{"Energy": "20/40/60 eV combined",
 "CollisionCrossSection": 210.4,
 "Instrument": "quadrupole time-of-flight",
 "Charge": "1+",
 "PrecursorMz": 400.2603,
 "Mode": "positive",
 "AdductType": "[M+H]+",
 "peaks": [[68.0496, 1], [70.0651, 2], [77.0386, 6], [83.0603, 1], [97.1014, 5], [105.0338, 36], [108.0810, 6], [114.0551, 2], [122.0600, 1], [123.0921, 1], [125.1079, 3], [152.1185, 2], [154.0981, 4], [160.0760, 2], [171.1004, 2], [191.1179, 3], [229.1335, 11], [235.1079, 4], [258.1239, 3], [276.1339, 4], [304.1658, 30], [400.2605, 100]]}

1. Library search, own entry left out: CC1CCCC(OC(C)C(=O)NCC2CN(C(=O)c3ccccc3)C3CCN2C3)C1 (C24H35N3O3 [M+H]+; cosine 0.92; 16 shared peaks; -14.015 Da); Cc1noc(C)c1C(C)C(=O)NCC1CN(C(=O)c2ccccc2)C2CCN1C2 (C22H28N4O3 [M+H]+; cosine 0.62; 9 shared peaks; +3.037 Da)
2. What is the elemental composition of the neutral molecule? C23H33N3O3
3. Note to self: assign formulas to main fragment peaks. 304.1658 C16H22N3O3+; 229.1335 C14H17N2O+; 105.0338 C7H5O+
4. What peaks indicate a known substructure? 105.0338 = benzoyl, 77.0386 = phenyl
5. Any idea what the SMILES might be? CC1CCCCC1OCC(=O)NCC1CN(C(=O)c2ccccc2)C2CCN1C2
6. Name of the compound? N-({4-benzoyl-1,4-diazabicyclo[3.2.1]octan-2-yl}methyl)-2-[(2-methylcyclohexyl)oxy]acetamide
